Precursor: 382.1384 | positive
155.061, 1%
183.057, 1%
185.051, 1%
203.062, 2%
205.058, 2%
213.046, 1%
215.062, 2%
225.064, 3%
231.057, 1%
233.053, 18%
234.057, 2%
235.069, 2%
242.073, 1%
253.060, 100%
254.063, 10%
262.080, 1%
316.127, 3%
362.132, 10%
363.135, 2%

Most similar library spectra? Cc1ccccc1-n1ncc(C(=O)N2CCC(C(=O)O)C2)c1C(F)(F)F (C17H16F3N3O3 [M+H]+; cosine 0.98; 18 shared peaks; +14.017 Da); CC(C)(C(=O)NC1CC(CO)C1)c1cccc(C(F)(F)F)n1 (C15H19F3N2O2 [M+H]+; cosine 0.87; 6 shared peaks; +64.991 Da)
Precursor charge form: [M+H]+
Which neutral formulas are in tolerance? C18H18F3N3O3 (+2.9 ppm), C12H21ClFN7O4 (-4.3 ppm), C16H29ClNO3PS (+4.4 ppm); 115 CHNOPSFCl formulas within 10 ppm
Provide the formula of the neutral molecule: C18H18F3N3O3
Main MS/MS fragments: 362.132 C18H18F2N3O3+
Compound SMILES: Cc1ccccc1-n1ncc(C(=O)N2CCC(C)(C(=O)O)C2)c1C(F)(F)F
Assigned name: 3-methyl-1-[1-(2-methylphenyl)-5-(trifluoromethyl)-1H-pyrazole-4-carbonyl]pyrrolidine-3-carboxylic acid
MS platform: Bruker timsTOF Pro 2
CE: 40 eV
CCS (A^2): 182.6
